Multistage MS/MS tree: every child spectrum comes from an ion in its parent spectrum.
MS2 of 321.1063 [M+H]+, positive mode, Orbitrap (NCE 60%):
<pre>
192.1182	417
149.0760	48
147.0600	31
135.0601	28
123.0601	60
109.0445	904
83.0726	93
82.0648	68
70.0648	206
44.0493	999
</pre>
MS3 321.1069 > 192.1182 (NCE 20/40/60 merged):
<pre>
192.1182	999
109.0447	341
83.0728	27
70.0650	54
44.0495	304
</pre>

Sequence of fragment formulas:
C16H18FN2O2S+ -(C4H3NO2S)-> C12H15FN+
FORMULA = C16H17FN2O2S
SMILES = O=C(O)c1csc(CN2CCCC2Cc2ccc(F)cc2)n1
